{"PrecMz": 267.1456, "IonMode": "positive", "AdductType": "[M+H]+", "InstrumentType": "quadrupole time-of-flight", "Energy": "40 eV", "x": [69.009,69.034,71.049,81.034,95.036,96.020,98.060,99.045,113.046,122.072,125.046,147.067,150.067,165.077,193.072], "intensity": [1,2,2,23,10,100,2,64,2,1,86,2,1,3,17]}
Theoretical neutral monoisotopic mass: 266.1379
What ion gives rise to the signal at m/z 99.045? C5H7O2+
Proposed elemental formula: C12H18N4O3
Which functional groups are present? carboxylic acid; amide
Can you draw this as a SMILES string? CC(C)(C)n1cnc(C(=O)NCC2(C(=O)O)CC2)n1
Title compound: 1-{[(1-tert-butyl-1H-1,2,4-triazol-3-yl)formamido]methyl}cyclopropane-1-carboxylic acid
